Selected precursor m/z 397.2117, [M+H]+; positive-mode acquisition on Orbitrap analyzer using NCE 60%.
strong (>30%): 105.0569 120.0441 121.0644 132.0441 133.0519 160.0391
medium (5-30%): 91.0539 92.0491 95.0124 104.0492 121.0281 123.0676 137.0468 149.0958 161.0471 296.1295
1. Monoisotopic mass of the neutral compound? 396.2049
2. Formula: C23H28N2O4
3. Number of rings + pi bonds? 11
4. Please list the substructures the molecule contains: amide, benzene ring
5. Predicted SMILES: CC(C)c1ccccc1OCC(=O)Nc1ccc(C(=O)NCC2CCCO2)cc1
